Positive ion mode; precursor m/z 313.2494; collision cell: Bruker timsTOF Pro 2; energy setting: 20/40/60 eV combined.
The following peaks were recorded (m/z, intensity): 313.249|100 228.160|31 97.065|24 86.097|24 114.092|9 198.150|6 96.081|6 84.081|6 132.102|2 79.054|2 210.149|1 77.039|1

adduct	[M+H]+
precursor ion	C17H33N2O3+
diagnostic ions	84.081 = tetrahydropyridinium (piperidine type)
formula	C17H32N2O3
groups	amide; alcohol; tertiary amine; piperidine
smiles	CCC(C)C(O)C(=O)NCC1(N2CCCCC2)CCOCC1
name	2-hydroxy-3-methyl-N-{[4-(piperidin-1-yl)oxan-4-yl]methyl}pentanamide
